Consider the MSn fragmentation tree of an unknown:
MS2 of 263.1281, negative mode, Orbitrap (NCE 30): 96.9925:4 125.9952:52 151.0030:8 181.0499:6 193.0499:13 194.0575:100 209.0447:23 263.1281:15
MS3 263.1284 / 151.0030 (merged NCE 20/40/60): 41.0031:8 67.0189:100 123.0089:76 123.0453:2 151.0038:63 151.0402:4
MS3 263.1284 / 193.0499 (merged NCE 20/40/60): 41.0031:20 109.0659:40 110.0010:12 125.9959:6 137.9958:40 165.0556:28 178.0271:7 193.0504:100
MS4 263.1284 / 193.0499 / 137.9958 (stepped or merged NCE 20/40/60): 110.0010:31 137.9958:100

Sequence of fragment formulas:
C15H19O4-, minus C8H16 gives C7H3O4-
C15H19O4-, minus C5H10 gives C10H9O4-, minus C4H7 gives C6H2O4-
ADDUCT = [M-H]-
FORMULA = C15H20O4
CLASS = Organic acids and derivatives / Vinylogous acids
NP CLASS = Terpenoids; Meroterpenoids; Polyprenylated cyclic polyketides (Hop meroterpenoids)
SMILES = CC(C)=CCC1(CC=C(C)C)C(=O)C(O)=C(O)C1=O
NAME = hulupinic acid
